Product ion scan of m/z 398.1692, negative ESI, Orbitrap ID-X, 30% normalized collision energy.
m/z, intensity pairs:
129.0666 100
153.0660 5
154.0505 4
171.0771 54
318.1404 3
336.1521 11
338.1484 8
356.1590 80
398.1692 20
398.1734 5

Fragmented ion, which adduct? [M-H]-
Neutral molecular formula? C19H24F3N3O3
Can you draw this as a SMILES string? CC(=O)N1CC(O)CC1C(=O)NC1CN(CC(F)(F)F)CC1c1ccccc1
